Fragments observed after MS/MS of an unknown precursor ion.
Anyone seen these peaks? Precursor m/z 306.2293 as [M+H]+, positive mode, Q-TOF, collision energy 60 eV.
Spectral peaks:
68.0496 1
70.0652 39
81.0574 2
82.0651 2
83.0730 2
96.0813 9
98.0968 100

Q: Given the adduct [M+H]+, what is the neutral mass? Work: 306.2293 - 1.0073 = 305.2220 Da.
Of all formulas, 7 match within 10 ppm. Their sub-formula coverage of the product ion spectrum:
C16H27N5O +1.5 ppm, 100%
C13H28FN5O2 -2.2 ppm, 100%
C16H35NS2 +3.1 ppm, 91%
C14H32N3O2P -3.9 ppm, 100%
C13H31N5OS -9.5 ppm, 100%
Candidate C16H27N5O preferred (+1.5 ppm, RDBE 6); candidates such as C13H28FN5O2 achieve the same coverage only with more heteroatom kinds.
Fragment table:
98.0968 C6H12N+, loss of C10H16N4O
96.0813 C6H10N+, loss of C10H18N4O
70.0652 C4H8N+, loss of C12H20N4O
Likely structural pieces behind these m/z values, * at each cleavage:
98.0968 *C1CCCN(C)C1
96.0813 *C1CCCN(C)C1
Everything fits 1-(1-ethyl-1H-imidazole-2-carbonyl)-4-(1-methylpiperidin-3-yl)piperazine, C16H27N5O, SMILES CCn1ccnc1C(=O)N1CCN(C2CCCN(C)C2)CC1.
